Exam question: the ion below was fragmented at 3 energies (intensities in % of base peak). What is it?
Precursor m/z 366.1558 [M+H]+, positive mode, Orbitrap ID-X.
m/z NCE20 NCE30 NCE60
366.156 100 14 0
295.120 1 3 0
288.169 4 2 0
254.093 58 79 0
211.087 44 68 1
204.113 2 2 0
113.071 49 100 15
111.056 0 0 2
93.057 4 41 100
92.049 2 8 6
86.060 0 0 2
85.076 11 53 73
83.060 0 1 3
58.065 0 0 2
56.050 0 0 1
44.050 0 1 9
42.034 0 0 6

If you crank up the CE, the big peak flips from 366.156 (C19H20N5O3+) to 93.057 (C6H7N+).
formula	C19H19N5O3
smiles	CN1CC(c2nc(-c3cccc(OCc4cccnc4)c3)no2)NCC1=O
